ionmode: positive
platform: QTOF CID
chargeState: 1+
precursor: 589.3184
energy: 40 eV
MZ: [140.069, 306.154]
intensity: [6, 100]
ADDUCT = [2M+Na]+
FORMULA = C12H21N5O3
FRAGMENTS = 306.154 C12H21N5NaO3+, 140.069 C5H11NNaO2+
SMILES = CCn1nc(C)c(CNC(=O)N2CCOCC2CO)n1
